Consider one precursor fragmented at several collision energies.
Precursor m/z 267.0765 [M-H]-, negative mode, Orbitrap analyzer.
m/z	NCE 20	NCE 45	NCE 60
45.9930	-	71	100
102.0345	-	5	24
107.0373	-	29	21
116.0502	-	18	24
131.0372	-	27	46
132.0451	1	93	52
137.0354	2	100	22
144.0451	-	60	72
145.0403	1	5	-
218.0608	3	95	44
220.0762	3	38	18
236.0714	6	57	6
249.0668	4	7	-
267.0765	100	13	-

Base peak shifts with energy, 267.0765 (C15H11N2O3-) first, then 45.9930 (NO2-) at the top of the ramp.
1. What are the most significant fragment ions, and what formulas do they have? 236.0714 C15H10NO2-, 220.0762 C15H10NO-, 144.0451 C9H6NO-, 137.0354 C6H5N2O2-, 132.0451 C8H6NO-, 131.0372 C8H5NO-, 116.0502 C8H6N-, 107.0373 C6H5NO-
2. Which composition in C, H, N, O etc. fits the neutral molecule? C15H12N2O3
3. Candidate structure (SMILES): O=C(C=CNc1cccc([N+](=O)[O-])c1)c1ccccc1
